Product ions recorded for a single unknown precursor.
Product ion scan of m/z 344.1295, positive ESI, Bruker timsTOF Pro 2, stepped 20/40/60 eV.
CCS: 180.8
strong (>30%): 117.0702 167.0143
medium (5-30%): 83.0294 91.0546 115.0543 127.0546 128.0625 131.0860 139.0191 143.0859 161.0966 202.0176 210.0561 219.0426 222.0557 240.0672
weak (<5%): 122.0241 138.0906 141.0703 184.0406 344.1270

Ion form [M+H]+; neutral M computed as 344.1295 - 1.0073 = 343.1222.
Taking C19H18FNO4 from the 66 candidates at 10 ppm (+0.7 ppm error, RDBE 11).
Taking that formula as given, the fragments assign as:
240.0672 C11H11FNO4+, loss of C8H8
167.0143 C8H4FO3+, loss of C11H15NO
143.0859 C11H11+, loss of C8H8FNO4
128.0625 C10H8+, loss of C9H11FNO4
117.0702 C9H9+, loss of C10H10FNO4
Record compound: 3-fluoro-4-[(2-phenyloxan-4-yl)carbamoyl]benzoic acid [C19H18FNO4] O1CCC(NC(=O)c2ccc(C(=O)O)cc2F)CC1c1ccccc1
